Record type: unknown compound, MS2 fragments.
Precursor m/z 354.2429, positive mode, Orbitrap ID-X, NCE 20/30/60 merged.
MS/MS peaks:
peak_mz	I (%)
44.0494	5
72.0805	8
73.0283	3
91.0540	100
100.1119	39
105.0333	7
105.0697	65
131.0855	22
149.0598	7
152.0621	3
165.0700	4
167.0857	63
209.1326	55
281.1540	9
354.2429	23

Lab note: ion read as [M+H]+, so M = 354.2429 - 1.0073 = 353.2356 Da.
Against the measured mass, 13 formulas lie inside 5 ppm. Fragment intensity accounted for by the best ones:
C23H31NO2 +0.4 ppm, 100%
C16H31N7S -1.5 ppm, 64%
C20H32FNO3 -2.8 ppm, 66%
C18H32ClN5 +2.8 ppm, 62%
C16H28FN7O +4.8 ppm, 64%
Preferred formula C23H31NO2 -- +0.4 ppm, RDBE 9, strongest fragment support.
Formulas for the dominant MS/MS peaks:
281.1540 C19H21O2+, loss of diethylamine (C4H11N)
209.1326 C16H17+, loss of C7H15NO2
167.0857 C13H11+, loss of C10H21NO2
131.0855 C10H11+, loss of C13H21NO2
100.1119 C6H14N+, loss of C17H18O2
72.0805 C4H10N+, loss of C19H22O2
44.0494 C2H6N+, loss of C21H26O2
Substructure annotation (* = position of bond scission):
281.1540 *CCOC(=O)C(CCC)(c1ccccc1)c1ccccc1
209.1326 *C(CCC)(c1ccccc1)c1ccccc1
167.0857 *C(*)(c1ccccc1)c1ccccc1
100.1119 *CCN(CC)CC
Our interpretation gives proadifen (C23H31NO2): CCCC(C(=O)OCCN(CC)CC)(c1ccccc1)c1ccccc1
